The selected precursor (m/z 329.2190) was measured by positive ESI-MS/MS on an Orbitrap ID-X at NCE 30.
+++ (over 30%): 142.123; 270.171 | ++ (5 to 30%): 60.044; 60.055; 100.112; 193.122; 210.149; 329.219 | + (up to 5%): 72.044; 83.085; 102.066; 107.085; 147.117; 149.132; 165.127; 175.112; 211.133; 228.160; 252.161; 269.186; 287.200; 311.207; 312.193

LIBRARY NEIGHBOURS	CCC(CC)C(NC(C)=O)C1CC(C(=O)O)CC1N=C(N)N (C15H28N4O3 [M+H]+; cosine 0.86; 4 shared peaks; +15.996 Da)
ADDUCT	[M+H]+
FORMULA	C15H28N4O4
CLASS	Amino acids, peptides, and analogues
GROUPS	carboxylic acid, amide, alcohol, guanidine
SMILES	CCC(CC)C(NC(C)=O)C1C(N=C(N)N)CC(C(=O)O)C1O
NAME	Peramivir
